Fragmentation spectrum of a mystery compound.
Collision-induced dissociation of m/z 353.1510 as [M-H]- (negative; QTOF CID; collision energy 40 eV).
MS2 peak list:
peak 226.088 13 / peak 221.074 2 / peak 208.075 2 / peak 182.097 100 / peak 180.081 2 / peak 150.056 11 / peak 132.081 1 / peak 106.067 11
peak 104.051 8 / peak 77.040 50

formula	C20H22N2O4
groups	carboxylic acid; amide; aniline nitrogen; benzene ring; morpholine
smiles	CN(c1ccccc1)c1ccccc1C(=O)N1CCOC(CC(=O)O)C1
name	2-(4-{2-[methyl(phenyl)amino]benzoyl}morpholin-2-yl)acetic acid
